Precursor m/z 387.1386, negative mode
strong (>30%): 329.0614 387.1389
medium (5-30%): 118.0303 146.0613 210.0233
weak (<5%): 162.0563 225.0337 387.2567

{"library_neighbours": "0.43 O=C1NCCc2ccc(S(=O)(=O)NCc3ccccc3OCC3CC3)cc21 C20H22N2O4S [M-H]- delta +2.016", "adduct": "[M-H]-", "formula": "C20H24N2O4S", "rdbe": "10", "smiles": "CC(C)Oc1ccc(C(C)NS(=O)(=O)c2ccc3c(c2)C(=O)NCC3)cc1", "instrument": "Bruker timsTOF Pro 2", "collision_energy": "20/40/60 eV combined", "ccs": "192.6"}
